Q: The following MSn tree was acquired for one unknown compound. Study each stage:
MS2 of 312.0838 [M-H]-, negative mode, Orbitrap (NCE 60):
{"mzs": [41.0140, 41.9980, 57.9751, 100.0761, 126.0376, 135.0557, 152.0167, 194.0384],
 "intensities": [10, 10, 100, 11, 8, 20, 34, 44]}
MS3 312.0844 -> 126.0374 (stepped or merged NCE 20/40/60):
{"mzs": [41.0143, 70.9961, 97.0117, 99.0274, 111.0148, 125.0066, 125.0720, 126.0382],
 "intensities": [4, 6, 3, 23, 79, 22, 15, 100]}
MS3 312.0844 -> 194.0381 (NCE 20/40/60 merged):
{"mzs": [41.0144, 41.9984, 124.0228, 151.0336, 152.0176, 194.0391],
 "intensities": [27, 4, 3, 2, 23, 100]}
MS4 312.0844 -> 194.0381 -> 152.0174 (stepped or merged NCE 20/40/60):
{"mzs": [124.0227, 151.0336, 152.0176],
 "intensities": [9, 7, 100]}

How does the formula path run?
C13H18N3O2S2- -(C7H10N2O2S)-> C6H8NS-
FORMULA: C13H19N3O2S2
SMILES: Cc1sc(NC(=S)NC(=O)CC(C)C)c(C(N)=O)c1C
